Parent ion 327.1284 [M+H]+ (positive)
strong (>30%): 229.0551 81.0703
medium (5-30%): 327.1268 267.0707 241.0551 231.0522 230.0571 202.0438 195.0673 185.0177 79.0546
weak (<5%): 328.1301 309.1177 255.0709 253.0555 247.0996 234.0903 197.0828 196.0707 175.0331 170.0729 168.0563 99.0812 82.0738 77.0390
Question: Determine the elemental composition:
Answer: C17H18N4OS
Question: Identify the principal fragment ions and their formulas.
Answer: 267.0707 C14H11N4S+, 241.0551 C12H9N4S+, 229.0551 C11H9N4S+, 202.0438 C10H8N3S+, 195.0673 C11H7N4+, 81.0703 C6H9+, 79.0546 C6H7+, 77.0390 C6H5+
Question: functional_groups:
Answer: thioether; benzene ring; pyrazole; pyrimidine
Question: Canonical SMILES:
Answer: c1ccc(-n2ncc3c(SCC4CCCCO4)ncnc32)cc1
Question: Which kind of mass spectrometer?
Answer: Bruker timsTOF Pro 2
Question: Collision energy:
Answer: 40 eV
Question: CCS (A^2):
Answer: 177.0
